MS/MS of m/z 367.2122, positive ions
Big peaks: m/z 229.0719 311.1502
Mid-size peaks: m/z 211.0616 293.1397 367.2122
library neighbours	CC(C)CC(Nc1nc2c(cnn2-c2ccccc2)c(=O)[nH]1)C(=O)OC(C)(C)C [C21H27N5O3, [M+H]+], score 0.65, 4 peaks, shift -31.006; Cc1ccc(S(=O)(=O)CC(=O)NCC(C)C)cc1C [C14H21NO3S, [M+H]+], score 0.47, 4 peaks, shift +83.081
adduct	[M+H]+
formula	C21H26N4O2
class	Organoheterocyclic compounds > Diazanaphthalenes > Benzodiazines
smiles	CCC(C)OC(=O)c1c(N)n(C2CCCCC2)c2nc3ccccc3nc12
instrument	Orbitrap ID-X
collision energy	NCE 30%
